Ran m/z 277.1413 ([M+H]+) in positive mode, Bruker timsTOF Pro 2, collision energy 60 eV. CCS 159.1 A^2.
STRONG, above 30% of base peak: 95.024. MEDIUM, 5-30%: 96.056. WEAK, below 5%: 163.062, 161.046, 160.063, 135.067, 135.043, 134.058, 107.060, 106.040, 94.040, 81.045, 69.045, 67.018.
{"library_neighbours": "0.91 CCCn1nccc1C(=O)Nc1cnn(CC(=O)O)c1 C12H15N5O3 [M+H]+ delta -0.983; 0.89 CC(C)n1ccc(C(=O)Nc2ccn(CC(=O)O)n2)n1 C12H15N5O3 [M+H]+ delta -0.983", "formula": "C12H16N6O2", "smiles": "CC(C)n1nccc1C(=O)Nc1cnn(CC(N)=O)c1"}
